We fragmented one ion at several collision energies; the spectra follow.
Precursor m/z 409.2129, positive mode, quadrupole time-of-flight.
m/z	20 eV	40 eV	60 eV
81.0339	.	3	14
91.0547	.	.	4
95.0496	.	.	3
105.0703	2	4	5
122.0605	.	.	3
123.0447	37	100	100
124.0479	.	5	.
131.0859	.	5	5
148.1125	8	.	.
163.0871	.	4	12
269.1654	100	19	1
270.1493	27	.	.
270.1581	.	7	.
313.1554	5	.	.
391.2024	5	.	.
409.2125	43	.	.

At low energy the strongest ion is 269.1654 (C17H21N2O+), but at high energy 123.0447 (C7H7O2+) outgrows it.
1. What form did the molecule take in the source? [M+H]+
2. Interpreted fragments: 270.1493 C17H20NO2+, 269.1654 C17H21N2O+, 163.0871 C9H11N2O+, 123.0447 C7H7O2+, 81.0339 C5H5O+
3. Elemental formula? C24H28N2O4
4. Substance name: N-{1-[(2,5-dimethylfuran-3-yl)formamido]-3-phenylbutan-2-yl}-2,5-dimethylfuran-3-carboxamide
5. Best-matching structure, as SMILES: Cc1cc(C(=O)NCC(NC(=O)c2cc(C)oc2C)C(C)c2ccccc2)c(C)o1
